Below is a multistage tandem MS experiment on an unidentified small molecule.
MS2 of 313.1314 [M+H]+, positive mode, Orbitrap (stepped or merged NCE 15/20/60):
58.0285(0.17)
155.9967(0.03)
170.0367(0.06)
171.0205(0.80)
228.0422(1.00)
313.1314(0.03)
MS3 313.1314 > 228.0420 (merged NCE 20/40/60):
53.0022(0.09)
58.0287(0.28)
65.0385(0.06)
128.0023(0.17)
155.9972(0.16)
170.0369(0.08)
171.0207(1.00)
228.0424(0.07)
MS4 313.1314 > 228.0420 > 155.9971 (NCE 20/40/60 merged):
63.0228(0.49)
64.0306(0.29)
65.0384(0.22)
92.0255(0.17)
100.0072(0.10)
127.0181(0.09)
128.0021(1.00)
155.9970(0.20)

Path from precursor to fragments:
C15H22ClN2O3+ -(C5H11N)-> C10H11ClNO3+ -(C3H6NO)-> C7H5ClO2+
1. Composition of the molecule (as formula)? C15H21ClN2O3
2. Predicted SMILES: COc1cc(CNC2CCCC2)cc(Cl)c1OCC(N)=O
3. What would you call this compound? 2-{2-chloro-4-[(cyclopentylamino)methyl]-6-methoxyphenoxy}acetamide
